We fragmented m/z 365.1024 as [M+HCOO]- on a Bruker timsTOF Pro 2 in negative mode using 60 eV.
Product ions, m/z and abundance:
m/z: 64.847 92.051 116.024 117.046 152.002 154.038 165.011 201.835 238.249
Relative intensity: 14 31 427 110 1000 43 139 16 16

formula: C15H17ClN4O2
smiles: CNC(=O)C12CCOCC1CN(c1ncc(C#N)cc1Cl)C2
